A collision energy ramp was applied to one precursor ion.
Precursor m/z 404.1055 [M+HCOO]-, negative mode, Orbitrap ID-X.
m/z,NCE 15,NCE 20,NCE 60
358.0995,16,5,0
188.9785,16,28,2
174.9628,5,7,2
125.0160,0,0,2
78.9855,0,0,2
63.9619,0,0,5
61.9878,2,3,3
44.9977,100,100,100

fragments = 358.0995 C15H21ClN3O3S-; 188.9785 C7H6ClO2S-
formula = C15H22ClN3O3S
smiles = CCN1CCN(C(=O)NCCS(=O)(=O)c2ccc(Cl)cc2)CC1
